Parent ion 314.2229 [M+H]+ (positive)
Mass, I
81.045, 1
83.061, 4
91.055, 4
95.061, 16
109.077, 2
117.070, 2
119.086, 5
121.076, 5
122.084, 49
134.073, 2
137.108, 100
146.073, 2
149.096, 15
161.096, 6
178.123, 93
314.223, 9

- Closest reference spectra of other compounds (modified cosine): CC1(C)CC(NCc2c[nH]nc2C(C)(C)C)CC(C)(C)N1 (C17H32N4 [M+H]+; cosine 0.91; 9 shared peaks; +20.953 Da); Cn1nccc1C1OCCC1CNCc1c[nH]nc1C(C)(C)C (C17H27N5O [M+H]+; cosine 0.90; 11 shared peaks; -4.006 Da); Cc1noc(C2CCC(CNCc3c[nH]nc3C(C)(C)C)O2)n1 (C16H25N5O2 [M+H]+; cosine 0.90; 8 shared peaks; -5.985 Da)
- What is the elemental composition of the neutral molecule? C19H27N3O
- Identify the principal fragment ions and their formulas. 178.123 C11H16NO+, 161.096 C11H13O+, 149.096 C10H13O+, 137.108 C8H13N2+, 122.084 C7H10N2+
- Lost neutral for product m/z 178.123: C8H12N2
- Are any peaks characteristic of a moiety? 91.055 = benzyl/tropylium
- Assigned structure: COc1cccc2c1CCN(Cc1c[nH]nc1C(C)(C)C)CC2
- Identify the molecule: 3-[(3-tert-butyl-1H-pyrazol-4-yl)methyl]-6-methoxy-2,3,4,5-tetrahydro-1H-3-benzazepine
- Instrument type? Bruker timsTOF Pro 2
- Energy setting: stepped 20/40/60 eV
- CCS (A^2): 175.8
